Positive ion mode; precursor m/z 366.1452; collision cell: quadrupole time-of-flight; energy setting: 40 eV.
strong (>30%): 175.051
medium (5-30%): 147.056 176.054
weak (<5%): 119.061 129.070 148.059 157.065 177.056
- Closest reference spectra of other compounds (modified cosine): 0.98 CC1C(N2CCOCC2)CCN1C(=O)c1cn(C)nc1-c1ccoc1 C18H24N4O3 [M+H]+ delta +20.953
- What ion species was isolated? [M+H]+
- what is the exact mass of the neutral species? 365.1376
- Formula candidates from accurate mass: C20H19N3O4 (+1.0 ppm), C11H18F3N9S (+5.8 ppm), C17H29Cl2NOS (+8.9 ppm); 87 CHNOPSFCl formulas within 10 ppm
- What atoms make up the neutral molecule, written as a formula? C20H19N3O4
- Product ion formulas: 175.051 C9H7N2O2+; 147.056 C8H7N2O+; 129.070 C10H9+
- SMILES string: Cn1c(=O)[nH]c2ccc(C(=O)N3CC(C(=O)O)C(c4ccccc4)C3)cc21
